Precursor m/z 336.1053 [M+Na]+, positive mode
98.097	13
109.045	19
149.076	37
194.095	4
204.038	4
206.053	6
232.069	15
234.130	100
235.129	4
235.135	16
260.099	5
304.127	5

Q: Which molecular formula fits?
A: C15H20FNO3S
Q: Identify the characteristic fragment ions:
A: 109.045 = fluorobenzyl
Q: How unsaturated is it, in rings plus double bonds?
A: 6
Q: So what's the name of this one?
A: N-cyclopropyl-2-(3-fluorophenyl)-N-(1-methanesulfonylpropan-2-yl)acetamide
Q: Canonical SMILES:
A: CC(CS(C)(=O)=O)N(C(=O)Cc1cccc(F)c1)C1CC1
Q: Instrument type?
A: Bruker timsTOF Pro 2
Q: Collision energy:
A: 40 eV
Q: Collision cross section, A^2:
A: 171.0
